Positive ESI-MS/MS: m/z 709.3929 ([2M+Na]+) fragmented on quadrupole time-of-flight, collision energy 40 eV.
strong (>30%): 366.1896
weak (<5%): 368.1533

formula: C18H25N5O2
fragments: 366.1896 C18H25N5NaO2+
